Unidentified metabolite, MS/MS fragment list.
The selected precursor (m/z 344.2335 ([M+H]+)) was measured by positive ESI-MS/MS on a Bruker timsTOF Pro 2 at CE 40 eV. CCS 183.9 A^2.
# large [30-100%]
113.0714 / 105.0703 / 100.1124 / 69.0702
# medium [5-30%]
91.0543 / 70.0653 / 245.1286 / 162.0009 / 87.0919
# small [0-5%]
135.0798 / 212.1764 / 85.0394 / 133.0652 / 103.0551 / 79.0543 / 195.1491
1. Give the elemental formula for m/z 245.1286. C14H17N2O2+
2. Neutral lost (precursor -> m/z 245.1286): C6H13N
3. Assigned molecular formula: C20H29N3O2
4. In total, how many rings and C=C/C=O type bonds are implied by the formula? 8
5. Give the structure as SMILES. CN(CC1CCC1)C(=O)NC1CCN(C(=O)CCc2ccccc2)C1
